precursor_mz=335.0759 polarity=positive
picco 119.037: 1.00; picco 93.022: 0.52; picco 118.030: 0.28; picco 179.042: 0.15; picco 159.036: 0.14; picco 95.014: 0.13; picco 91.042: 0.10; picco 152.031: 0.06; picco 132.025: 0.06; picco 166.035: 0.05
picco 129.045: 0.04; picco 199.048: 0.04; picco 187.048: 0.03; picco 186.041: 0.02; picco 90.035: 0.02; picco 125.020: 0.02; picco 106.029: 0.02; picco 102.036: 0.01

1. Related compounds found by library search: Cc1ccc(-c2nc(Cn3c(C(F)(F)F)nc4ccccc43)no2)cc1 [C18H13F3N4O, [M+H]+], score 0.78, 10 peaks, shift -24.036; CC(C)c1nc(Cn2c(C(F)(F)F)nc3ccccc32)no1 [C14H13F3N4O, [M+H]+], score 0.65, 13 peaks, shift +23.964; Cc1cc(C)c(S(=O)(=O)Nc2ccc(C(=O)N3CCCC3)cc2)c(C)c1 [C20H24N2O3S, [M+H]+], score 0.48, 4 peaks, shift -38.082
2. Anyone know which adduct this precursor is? [M+H]+
3. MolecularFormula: C15H9F3N4O2
4. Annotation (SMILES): n1oc(-c2ccoc2)nc1Cn1c(C(F)(F)F)nc2ccccc21
5. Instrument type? Bruker timsTOF Pro 2
6. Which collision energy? 60 eV
7. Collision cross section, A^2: 168.2
